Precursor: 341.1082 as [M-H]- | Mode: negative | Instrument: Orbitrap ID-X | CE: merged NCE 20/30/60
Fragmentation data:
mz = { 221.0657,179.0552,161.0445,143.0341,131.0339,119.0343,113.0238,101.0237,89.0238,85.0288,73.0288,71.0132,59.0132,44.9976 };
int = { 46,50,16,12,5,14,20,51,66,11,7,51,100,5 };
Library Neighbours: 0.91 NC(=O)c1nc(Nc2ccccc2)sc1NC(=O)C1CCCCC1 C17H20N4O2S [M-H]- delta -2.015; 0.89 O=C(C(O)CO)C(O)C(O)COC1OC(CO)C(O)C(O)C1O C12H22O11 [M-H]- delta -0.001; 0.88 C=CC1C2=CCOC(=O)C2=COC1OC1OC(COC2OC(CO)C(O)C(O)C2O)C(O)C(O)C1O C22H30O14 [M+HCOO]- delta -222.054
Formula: C12H22O11
Neutral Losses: C6H10O5 (an anhydrohexose) to 179.0552
Rdbe: 2
Smiles: OCC1OC(OCC2OC(O)C(O)C(O)C2O)C(O)C(O)C1O
Name: melibiose
Reported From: Escherichia coli, Homo sapiens, Gentiana lutea, Acanthophyllum gypsophiloides and 3 more
